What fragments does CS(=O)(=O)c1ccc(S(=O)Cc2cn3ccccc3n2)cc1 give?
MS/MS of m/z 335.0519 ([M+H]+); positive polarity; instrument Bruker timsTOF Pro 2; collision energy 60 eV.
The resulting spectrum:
132.069 (999)
131.061 (487)
79.043 (75)
105.048 (43)
